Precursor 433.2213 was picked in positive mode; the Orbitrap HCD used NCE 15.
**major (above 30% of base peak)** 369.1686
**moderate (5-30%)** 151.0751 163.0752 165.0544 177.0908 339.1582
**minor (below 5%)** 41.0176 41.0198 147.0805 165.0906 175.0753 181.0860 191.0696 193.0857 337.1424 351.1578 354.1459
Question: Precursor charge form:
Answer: [M+H]+
Question: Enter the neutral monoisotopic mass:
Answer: 432.2148
Question: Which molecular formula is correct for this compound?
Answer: C24H32O7
Question: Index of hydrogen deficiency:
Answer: 9
Question: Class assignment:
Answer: Dibenzylbutane lignans
Question: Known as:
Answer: Niranthin
Question: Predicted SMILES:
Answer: COCC(Cc1ccc(OC)c(OC)c1)C(COC)Cc1cc(OC)c2c(c1)OCO2
Question: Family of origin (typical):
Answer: Phyllanthaceae
